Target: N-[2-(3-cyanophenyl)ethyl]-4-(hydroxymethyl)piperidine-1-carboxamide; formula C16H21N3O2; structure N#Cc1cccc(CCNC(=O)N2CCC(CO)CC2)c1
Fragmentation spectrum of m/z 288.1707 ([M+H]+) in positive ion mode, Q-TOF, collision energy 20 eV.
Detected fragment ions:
288.172 <26> [C16H22N3O2+]
270.161 <2> [C16H20N3O+]
142.087 <15> [C7H12NO2+]
116.108 <100> [C6H14NO+]
98.097 <13> [C6H12N+]
CCS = 165.7
